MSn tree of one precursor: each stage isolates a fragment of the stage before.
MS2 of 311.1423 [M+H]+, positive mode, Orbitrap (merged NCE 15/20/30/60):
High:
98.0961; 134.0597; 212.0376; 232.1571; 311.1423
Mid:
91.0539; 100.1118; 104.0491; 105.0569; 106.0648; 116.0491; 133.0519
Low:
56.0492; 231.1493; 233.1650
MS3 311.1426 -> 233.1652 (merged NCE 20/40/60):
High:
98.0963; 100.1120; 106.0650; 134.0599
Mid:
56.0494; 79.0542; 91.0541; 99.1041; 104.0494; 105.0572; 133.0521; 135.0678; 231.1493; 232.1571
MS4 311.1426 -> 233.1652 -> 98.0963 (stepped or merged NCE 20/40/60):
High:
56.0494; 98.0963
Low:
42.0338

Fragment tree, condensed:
C15H23N2O3S+ -(CH2O2S)-> C14H21N2O+ -(C8H9NO)-> C6H12N+
{"formula": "C15H22N2O3S", "smiles": "CC1CCN(C(=O)c2ccccc2N(C)S(C)(=O)=O)CC1"}
